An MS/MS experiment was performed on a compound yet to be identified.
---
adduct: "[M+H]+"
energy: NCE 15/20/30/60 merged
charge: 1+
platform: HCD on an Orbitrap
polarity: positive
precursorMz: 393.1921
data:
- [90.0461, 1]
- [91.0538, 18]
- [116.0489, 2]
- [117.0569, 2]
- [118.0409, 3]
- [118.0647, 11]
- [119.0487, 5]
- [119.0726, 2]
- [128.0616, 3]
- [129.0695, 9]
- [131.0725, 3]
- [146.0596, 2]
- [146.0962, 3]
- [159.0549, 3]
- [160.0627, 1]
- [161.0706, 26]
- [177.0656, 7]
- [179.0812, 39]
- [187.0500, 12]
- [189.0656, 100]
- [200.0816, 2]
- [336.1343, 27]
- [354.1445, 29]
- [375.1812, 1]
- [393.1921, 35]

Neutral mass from [M+H]+: 393.1921 - 1.0073 = 392.1848 Da.
My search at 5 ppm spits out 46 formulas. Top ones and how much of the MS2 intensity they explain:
C22H24N4O3 0.0 ppm, 91%
C13H26FN8O3P -0.3 ppm, 90%
C15H24N10OS -1.8 ppm, 91%
C19H25FN4O4 -3.0 ppm, 91%
C20H29N2O4P -4.3 ppm, 90%
Rather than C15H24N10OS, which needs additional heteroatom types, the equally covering C22H24N4O3 is selected (0.0 ppm, RDBE 13).
MS2 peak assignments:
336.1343 C19H18N3O3+, loss of C3H7N
189.0656 C10H9N2O2+, loss of C12H16N2O
187.0500 C10H7N2O2+, loss of C12H18N2O
161.0706 C9H9N2O+, loss of C13H16N2O2
91.0538 C7H7+, loss of C15H18N4O3; benzyl/tropylium
Record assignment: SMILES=CN(Cc1ccc(C(=O)NC2CC2)cc1)C(=O)c1cccc(N2CCNC2=O)c1; formula=C22H24N4O3
